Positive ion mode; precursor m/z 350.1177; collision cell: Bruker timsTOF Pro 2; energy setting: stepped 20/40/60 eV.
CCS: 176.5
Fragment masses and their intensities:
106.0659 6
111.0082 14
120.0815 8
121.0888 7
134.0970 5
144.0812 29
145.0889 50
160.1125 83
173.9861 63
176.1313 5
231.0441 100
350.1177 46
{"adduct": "[M+H]+", "formula": "C16H19N3O4S", "smiles": "CC1CN(C)c2ccccc2CN1C(=O)c1ccc(S(N)(=O)=O)o1"}
